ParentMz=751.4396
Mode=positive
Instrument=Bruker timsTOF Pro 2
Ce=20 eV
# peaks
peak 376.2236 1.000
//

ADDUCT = [2M+H]+
FORMULA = C20H29N3O4
FRAGMENTS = 376.2236 C20H30N3O4+
SMILES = CCOCC1CN(C(=O)NC2CC(=O)N(Cc3ccccc3)C2C)CCO1
